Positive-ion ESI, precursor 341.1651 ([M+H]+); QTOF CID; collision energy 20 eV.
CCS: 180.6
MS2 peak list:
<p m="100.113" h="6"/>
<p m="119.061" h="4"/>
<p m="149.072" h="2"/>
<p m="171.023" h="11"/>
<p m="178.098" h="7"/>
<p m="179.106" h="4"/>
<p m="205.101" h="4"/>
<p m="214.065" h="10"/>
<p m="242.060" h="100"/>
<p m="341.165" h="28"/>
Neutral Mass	340.1569
Precursor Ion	C15H25N4O3S+
Fragments	242.060 C9H12N3O3S+, 214.065 C8H12N3O2S+, 178.098 C9H12N3O+
Formula	C15H24N4O3S
Smiles	Cc1cccc(NC(=O)CN(C)S(=O)(=O)N2CCCC(C)C2)n1
